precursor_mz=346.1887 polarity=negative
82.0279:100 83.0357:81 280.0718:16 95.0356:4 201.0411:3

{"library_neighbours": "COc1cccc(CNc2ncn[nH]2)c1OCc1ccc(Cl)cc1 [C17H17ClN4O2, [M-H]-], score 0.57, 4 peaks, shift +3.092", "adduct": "[M-H]-", "formula": "C17H25N5O3", "precursor_ion": "C17H24N5O3-", "fragments": "201.0411 C9H5N4O2-; 83.0357 C2H3N4-; 82.0279 C2H2N4-", "smiles": "CCOc1cc(CNc2ncn[nH]2)ccc1OCC(=O)NC(C)(C)C", "instrument": "Orbitrap ID-X", "collision_energy": "NCE 60"}
